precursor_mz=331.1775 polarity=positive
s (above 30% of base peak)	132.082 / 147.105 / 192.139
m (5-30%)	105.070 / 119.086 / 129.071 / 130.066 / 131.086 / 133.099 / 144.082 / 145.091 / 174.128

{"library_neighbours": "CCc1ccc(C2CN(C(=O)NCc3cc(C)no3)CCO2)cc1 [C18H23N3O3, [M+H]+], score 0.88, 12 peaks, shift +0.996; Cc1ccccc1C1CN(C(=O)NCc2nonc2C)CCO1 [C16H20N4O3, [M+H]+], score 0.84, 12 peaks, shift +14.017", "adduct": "[M+H]+", "formula": "C17H22N4O3", "groups": "urea, benzene ring, morpholine", "smiles": "CCc1ccc(C2CN(C(=O)NCc3nonc3C)CCO2)cc1", "name": "2-(4-ethylphenyl)-N-[(4-methyl-1,2,5-oxadiazol-3-yl)methyl]morpholine-4-carboxamide", "instrument": "Bruker timsTOF Pro 2", "collision_energy": "40 eV", "ccs": "180.7"}
